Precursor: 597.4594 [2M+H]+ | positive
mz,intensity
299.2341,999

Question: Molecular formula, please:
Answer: C16H30N2O3
Question: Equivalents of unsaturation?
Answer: 3
Question: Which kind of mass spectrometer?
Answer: Bruker timsTOF Pro 2
Question: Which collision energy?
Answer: 20 eV
Question: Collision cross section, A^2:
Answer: 248.8
